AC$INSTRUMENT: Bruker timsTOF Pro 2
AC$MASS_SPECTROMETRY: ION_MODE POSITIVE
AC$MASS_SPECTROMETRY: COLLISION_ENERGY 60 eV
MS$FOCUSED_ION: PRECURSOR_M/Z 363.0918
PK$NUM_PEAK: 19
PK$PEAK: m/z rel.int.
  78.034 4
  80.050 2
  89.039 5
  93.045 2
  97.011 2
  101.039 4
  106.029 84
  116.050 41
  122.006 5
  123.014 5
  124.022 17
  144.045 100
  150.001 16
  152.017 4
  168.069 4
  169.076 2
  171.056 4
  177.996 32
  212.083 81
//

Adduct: [M+H]+
Neutral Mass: 362.0837
Precursor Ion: C19H15N4O2S+
Fragments: 212.083 C12H10N3O+; 177.996 C8H4NO2S+; 124.022 C6H6NS+
Formula: C19H14N4O2S
Rdbe: 15
Groups: amide, benzene ring, furan, thiazole, pyrimidine
Smiles: Cc1nccc(-c2cccc(NC(=O)c3csc(-c4ccco4)n3)c2)n1
